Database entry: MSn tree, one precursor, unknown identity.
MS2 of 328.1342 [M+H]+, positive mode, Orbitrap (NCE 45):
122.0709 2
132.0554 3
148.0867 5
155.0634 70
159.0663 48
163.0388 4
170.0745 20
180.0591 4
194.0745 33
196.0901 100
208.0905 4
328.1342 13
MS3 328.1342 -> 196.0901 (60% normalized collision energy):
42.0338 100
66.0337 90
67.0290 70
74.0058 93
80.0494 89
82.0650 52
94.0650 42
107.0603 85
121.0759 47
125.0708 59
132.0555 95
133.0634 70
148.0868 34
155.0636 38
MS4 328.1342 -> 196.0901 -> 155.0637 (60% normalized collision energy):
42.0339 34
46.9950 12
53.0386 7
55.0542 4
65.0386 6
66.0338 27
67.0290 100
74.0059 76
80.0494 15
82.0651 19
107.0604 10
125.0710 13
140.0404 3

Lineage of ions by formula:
C15H18N7S+ -(C6H4N4)-> C9H14N3S+ -(C2H3N)-> C7H11N2S+
- Top-ranked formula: C15H17N7S
- SMILES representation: N(C)(c1cc(C)nc(SC)n1)C1CN(c2nccnc2C#N)C1
- Identified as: 3-(3-{methyl[6-methyl-2-(methylsulfanyl)pyrimidin-4-yl]amino}azetidin-1-yl)pyrazine-2-carbonitrile
